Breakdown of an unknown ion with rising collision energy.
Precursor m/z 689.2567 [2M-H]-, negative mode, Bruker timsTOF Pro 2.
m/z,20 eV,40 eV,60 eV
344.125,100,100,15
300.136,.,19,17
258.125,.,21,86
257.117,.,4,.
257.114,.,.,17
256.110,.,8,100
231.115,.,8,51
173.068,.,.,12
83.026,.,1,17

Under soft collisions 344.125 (C17H18N3O5-) leads; under hard collisions 256.110 (C14H14N3O2-) leads.
FRAGMENTS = 344.125 C17H18N3O5-, 300.136 C16H18N3O3-, 258.125 C14H16N3O2-, 256.110 C14H14N3O2-, 83.026 C3H3N2O-
FORMULA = C17H19N3O5
SMILES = Cc1nc(-c2cccc(C(=O)N(CC(=O)O)C3CCOCC3)c2)no1
